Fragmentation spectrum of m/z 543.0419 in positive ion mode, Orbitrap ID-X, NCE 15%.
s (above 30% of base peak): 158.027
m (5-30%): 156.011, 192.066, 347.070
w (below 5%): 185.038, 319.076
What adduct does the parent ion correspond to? [M+H]+
Formula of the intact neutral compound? C18H18N6O8S3
Can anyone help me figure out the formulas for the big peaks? 192.066 C10H10NO3+, 158.027 C6H8NO2S+, 156.011 C6H6NO2S+
Class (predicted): Organoheterocyclic compounds > Lactams > Beta lactams
What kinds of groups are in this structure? carboxylic acid; amide; lactam; alcohol; sulfonic acid; thioether; benzene ring
Name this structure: Cefonicid
Proposed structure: O=C(O)C1=C(CSc2nnnn2CS(=O)(=O)O)CSC2C(NC(=O)C(O)c3ccccc3)C(=O)N12
